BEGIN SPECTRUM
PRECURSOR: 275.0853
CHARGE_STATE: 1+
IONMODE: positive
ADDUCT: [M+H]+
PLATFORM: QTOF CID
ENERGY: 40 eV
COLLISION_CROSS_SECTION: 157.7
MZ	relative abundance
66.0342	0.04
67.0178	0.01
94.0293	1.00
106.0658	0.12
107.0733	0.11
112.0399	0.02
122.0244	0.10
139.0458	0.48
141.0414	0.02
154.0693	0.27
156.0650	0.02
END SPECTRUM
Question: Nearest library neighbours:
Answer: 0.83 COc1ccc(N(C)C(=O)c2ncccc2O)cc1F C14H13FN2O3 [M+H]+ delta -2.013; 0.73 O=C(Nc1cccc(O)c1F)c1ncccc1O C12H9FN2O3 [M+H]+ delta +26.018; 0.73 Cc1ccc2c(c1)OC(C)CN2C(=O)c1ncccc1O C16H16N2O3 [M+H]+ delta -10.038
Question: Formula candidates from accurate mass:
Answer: C14H14N2O2S (+1.6 ppm), C11H15FN2O3S (-2.6 ppm), C9H20FO4PS (-8.7 ppm); 40 CHNOPSFCl formulas within 10 ppm
Question: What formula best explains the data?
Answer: C14H14N2O2S
Question: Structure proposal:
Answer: CSc1cccc(N(C)C(=O)c2ncccc2O)c1
